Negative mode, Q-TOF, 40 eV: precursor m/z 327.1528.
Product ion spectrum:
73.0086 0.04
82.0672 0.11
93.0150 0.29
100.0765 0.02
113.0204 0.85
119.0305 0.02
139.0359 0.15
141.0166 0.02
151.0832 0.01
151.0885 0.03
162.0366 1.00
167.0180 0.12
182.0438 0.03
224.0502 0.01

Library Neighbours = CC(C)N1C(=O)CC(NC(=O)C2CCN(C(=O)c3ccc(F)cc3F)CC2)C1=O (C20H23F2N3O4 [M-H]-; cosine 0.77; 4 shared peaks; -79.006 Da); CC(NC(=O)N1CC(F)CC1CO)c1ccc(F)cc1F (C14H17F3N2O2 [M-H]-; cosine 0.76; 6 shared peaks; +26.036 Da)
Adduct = [M-H]-
Candidate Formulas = C16H22F2N2O3 (+0.7 ppm), C9H22F2N8OS (-1.4 ppm), C11H23ClF2N6O (+3.3 ppm), C13H29ClN2O3S (+4.1 ppm), C16H25FN2O2S (-6.1 ppm); 42 CHNOPSFCl formulas within 10 ppm
Formula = C16H22F2N2O3
Groups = alcohol, urea, benzene ring, piperidine, aryl fluoride
Smiles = CC(NC(=O)N1CCCC(OCCO)C1)c1cccc(F)c1F
